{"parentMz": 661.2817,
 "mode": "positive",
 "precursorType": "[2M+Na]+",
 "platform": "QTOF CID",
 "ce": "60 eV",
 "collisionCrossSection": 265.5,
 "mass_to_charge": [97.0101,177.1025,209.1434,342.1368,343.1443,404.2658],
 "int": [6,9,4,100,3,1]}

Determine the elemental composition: C15H21N5OS. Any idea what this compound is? 1-(1-{1-[(thiophen-2-yl)methyl]-1H-1,2,3-triazole-4-carbonyl}piperidin-3-yl)ethan-1-amine. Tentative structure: CC(N)C1CCCN(C(=O)c2cn(Cc3cccs3)nn2)C1.
